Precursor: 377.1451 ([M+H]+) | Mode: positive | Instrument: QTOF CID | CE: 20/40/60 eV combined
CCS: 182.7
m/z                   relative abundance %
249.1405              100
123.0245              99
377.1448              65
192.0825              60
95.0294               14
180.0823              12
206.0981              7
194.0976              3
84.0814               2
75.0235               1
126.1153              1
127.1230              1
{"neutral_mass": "376.1369", "formula": "C18H21FN4O2S", "precursor_ion": "C18H22FN4O2S+", "smiles": "CC(C(=O)Nc1nccs1)N1CCCN(C(=O)c2ccc(F)cc2)CC1"}
